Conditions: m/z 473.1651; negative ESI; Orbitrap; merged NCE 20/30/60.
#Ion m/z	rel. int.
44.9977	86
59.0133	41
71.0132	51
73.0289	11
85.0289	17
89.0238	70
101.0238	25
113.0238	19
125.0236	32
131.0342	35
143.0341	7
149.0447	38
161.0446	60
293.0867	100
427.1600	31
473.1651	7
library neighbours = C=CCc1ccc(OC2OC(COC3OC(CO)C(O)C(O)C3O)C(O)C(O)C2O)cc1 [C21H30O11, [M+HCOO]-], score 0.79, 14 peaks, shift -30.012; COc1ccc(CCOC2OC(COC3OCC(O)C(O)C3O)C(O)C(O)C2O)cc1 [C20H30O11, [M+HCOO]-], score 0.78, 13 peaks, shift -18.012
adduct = [M+HCOO]-
formula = C20H28O10
fragments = 293.0867 C11H17O9-, 161.0446 C6H9O5-, 149.0447 C5H9O5-, 131.0342 C5H7O4-, 89.0238 C3H5O3-, 71.0132 C3H3O2-, 59.0133 C2H3O2-, 44.9977 CHO2-
np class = Shikimates and Phenylpropanoids; Phenylpropanoids (C6-C3); Cinnamic acids and derivatives
smiles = OCC1OC(OCC2OC(OCC=Cc3ccccc3)C(O)C(O)C2O)C(O)C1O
name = Rosarin
reported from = Rhodiola rosea, Rhodiola sachalinensis, Rhodiola crenulata, Juniperus phoenicea and others
